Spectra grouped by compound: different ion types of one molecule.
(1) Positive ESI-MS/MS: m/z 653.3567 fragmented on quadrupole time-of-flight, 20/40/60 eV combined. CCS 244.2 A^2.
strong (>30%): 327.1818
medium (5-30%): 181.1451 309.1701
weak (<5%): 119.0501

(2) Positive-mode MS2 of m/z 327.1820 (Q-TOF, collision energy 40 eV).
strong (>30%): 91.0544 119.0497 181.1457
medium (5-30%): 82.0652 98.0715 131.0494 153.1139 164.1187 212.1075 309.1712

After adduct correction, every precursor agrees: 326.1747 from 653.3567 as [2M+H]+; 326.1747 from 327.1820 as [M+H]+.
Formula: C18H22N4O2
Fragments: from the [M+H]+ precursor, 309.1712 C18H21N4O+, 181.1457 C9H17N4+, 164.1187 C9H14N3+, 119.0497 C8H7O+, 91.0544 C7H7+
Smiles: C(C)n1cnnc1C1CCN(C(=O)C2Cc3ccccc3O2)CC1
Name: 1-(2,3-dihydro-1-benzofuran-2-carbonyl)-4-(4-ethyl-4H-1,2,4-triazol-3-yl)piperidine
